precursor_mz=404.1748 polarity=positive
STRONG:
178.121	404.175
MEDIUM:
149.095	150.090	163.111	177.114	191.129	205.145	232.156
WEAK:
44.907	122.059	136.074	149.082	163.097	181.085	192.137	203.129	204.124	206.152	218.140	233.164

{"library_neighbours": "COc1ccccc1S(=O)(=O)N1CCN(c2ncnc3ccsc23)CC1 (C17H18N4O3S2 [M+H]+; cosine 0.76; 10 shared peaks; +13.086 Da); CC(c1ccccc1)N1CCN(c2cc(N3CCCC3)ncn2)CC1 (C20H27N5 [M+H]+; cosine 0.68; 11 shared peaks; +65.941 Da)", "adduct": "[M+H]+", "candidate_formulas": "C17H27F2N5S2 (-0.2 ppm), C19H25N5O3S (-0.7 ppm), C15H29F3N3O2PS (+1.3 ppm), C14H28F3N5OS2 (-3.0 ppm), C16H31F2NO4S2 (+3.1 ppm); 53 CHNOPSFCl formulas within 5 ppm", "formula": "C19H25N5O3S", "name": "1-{2-ETHYL-2H,3H-IMIDAZO[1,2-C]PYRIMIDIN-7-YL}-4-(3-METHOXYBENZENESULFONYL)PIPERAZINE", "smiles": "CCC1CN2C=NC(N3CCN(S(=O)(=O)c4cccc(OC)c4)CC3)=CC2=N1", "instrument": "Orbitrap ID-X", "collision_energy": "stepped or merged NCE 20/60"}
